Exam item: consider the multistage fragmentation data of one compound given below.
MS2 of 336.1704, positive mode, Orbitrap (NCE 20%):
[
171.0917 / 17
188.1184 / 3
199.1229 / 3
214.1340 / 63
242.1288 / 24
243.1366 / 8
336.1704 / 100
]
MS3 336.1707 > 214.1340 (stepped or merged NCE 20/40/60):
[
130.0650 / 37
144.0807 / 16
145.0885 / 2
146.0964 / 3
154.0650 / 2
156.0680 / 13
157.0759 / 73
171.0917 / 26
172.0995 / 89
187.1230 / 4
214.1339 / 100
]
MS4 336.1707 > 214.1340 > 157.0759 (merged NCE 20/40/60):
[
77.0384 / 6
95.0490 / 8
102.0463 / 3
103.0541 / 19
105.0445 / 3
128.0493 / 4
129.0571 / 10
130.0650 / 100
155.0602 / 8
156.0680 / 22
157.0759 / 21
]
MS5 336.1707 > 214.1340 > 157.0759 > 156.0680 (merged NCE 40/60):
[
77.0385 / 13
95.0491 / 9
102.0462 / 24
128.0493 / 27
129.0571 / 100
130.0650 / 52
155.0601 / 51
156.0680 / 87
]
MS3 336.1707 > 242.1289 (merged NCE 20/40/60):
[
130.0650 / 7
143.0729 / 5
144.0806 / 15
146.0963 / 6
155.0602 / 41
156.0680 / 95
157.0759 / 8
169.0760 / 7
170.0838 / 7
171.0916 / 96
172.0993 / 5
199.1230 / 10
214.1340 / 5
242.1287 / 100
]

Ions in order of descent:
C20H22N3O2+ -(C7H6O2)-> C13H16N3+ -(C3H7N)-> C10H9N2+ -(H)-> C10H8N2+
C20H22N3O2+ -(C6H6O)-> C14H16N3O+
Question: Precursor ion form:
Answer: [M+H]+
Question: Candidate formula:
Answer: C20H21N3O2
Question: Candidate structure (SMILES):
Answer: Cc1c(C=NNC(=O)C(C)Oc2ccccc2)c2ccccc2n1C
